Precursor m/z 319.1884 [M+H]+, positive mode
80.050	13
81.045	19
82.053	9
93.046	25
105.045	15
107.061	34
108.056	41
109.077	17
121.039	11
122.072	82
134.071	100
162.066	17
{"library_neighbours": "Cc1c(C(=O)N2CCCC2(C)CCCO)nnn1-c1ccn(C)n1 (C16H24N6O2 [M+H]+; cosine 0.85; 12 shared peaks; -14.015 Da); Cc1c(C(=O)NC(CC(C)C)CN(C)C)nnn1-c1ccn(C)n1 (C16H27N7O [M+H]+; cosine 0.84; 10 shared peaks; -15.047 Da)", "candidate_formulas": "C10H25F3N6S (-0.7 ppm), C15H22N6O2 (+2.2 ppm), C13H21F3N6 (+9.9 ppm); 26 CHNOPSFCl formulas within 10 ppm", "formula": "C15H22N6O2", "fragments": "162.066 C8H8N3O+, 82.053 C4H6N2+, 81.045 C4H5N2+, 80.050 C5H6N+", "rdbe": "8", "groups": "amide, methoxy, pyrazole", "smiles": "COCCC1(C)CN(C(=O)c2nnn(-c3ccn(C)n3)c2C)C1", "instrument": "Bruker timsTOF Pro 2", "collision_energy": "60 eV", "ccs": "262.1"}
